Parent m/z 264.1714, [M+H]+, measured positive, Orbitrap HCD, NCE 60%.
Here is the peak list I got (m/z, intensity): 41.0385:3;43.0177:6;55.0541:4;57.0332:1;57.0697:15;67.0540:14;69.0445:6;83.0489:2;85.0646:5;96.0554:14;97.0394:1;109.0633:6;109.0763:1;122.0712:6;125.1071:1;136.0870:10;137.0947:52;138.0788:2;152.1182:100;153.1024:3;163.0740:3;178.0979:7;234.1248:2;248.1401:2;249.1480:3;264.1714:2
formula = C14H21N3O2
groups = amide; pyrimidine
smiles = CC(C)(C)c1ncc(NC(=O)C2CCOCC2)cn1
